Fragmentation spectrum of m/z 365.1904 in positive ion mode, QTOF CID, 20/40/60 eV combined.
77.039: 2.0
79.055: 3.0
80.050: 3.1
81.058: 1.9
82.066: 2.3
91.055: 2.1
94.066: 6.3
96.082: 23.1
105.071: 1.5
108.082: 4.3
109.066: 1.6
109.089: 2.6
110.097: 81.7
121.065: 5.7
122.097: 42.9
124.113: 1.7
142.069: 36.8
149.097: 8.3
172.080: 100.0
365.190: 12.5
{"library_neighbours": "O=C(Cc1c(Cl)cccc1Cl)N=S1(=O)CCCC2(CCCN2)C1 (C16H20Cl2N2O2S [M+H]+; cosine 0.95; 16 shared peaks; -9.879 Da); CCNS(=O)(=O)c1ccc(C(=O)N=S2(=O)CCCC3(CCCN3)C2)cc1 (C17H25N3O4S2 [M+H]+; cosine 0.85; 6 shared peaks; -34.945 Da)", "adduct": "[M+H]+", "formula": "C19H28N2O3S", "fragments": "172.080 C8H14NOS+; 122.097 C8H12N+; 110.097 C7H12N+", "groups": "methoxy; secondary amine; benzene ring; pyrrolidine", "name": "2-(3-methoxyphenyl)-2-methyl-N-{7-oxo-7lambda6-thia-1-azaspiro[4.5]decan-7-ylidene}propanamide", "smiles": "COc1cccc(C(C)(C)C(=O)N=S2(=O)CCCC3(CCCN3)C2)c1"}
